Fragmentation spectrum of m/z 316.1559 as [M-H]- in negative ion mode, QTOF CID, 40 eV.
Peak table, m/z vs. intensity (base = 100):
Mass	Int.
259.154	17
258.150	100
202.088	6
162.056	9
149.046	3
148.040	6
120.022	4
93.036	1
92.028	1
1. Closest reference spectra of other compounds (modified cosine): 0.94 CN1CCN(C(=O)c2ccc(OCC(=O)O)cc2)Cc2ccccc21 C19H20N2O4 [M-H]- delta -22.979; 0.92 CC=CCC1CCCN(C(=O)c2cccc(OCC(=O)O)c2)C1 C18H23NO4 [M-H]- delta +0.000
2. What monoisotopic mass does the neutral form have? 317.1627
3. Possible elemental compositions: C18H23NO4 (+1.5 ppm), C8H24FN7O3S (-4.3 ppm), C18H24ClN3 (-8.5 ppm), C14H19N7O2 (+9.9 ppm); 27 CHNOPSFCl formulas within 10 ppm
4. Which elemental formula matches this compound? C18H23NO4
5. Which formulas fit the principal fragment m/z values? 258.150 C16H20NO2-; 202.088 C12H12NO2-; 162.056 C9H8NO2-; 148.040 C8H6NO2-; 120.022 C7H4O2-
6. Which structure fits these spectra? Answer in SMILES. CC=CCC1CCCN(C(=O)c2ccc(OCC(=O)O)cc2)C1
